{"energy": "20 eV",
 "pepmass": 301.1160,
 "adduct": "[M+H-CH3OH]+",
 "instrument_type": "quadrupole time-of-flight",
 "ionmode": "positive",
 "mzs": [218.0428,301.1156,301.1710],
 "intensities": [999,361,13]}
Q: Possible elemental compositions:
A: C15H19F3N2O3 (+0.5 ppm), C16H23F2O3P (-1.1 ppm), C23H18F2 (-8.2 ppm), C18H24N2S2 (-9.5 ppm), C10H26Cl2N6S (+9.8 ppm); 62 CHNOPSFCl formulas within 10 ppm
Q: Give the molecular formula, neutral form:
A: C15H19F3N2O3
Q: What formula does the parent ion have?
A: C14H16F3N2O2+
Q: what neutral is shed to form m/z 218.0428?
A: C5H9N
Q: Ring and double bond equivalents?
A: 6
Q: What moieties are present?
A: amide; methoxy; pyridine; trifluoromethyl
Q: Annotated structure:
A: FC(F)(F)C(C)Oc1ncccc1C(=O)NCC1(OC)CCC1
